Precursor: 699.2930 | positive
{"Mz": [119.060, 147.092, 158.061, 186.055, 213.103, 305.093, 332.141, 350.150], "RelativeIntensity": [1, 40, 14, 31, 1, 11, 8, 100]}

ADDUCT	[2M+H]+
FORMULA	C20H19N3O3
FRAGMENTS	350.150 C20H20N3O3+, 305.093 C18H13N2O3+, 186.055 C11H8NO2+, 158.061 C10H8NO+, 147.092 C9H11N2+
SMILES	CCNC(=O)c1cccc(NC(=O)c2ccc3cc(OC)ccc3n2)c1
NAME	N-[3-(ethylcarbamoyl)phenyl]-6-methoxyquinoline-2-carboxamide
INSTRUMENT	Bruker timsTOF Pro 2
COLLISION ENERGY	40 eV
CCS	259.6
